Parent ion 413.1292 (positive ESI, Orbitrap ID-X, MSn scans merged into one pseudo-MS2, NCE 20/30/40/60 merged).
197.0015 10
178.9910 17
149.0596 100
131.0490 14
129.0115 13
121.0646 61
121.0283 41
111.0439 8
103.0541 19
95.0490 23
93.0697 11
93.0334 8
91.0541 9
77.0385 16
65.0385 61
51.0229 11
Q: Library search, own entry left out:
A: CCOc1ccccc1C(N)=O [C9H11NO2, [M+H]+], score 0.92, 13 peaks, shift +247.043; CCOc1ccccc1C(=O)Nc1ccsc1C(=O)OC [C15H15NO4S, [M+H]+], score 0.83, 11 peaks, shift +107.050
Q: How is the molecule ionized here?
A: [M+H]+
Q: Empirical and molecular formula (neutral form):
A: C20H20N4O4S
Q: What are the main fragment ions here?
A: 178.9910 C7H3N2O2S+; 149.0596 C9H9O2+; 121.0646 C8H9O+; 121.0283 C7H5O2+; 103.0541 C8H7+; 95.0490 C6H7O+; 77.0385 C6H5+; 65.0385 C5H5+
Q: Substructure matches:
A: amide; benzene ring; piperazine; thiazole; pyrimidine
Q: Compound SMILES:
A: CCOc1ccccc1C(=O)N1CCN(C(=O)c2cnc3sccn3c2=O)CC1
